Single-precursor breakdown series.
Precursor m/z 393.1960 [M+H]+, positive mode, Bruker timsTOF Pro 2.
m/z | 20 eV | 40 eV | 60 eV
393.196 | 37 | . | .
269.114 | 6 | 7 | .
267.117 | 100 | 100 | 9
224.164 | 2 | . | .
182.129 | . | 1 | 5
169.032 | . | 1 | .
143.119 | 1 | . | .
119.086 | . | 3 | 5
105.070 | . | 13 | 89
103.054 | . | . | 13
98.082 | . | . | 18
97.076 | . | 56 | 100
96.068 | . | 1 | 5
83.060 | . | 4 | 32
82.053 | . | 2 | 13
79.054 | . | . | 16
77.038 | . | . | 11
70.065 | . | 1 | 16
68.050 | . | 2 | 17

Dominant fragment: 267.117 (C13H19N2O2S+) at low energy, 97.076 (C5H9N2+) at high energy.
fragments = 267.117 C13H19N2O2S+; 105.070 C8H9+; 103.054 C8H7+; 97.076 C5H9N2+; 83.060 C4H7N2+; 82.053 C4H6N2+; 77.038 C6H5+; 70.065 C4H8N+
formula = C19H28N4O3S
smiles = Cc1ccc(C)c(S(=O)(=O)N2CCN(Cc3noc(C(C)(C)C)n3)CC2)c1
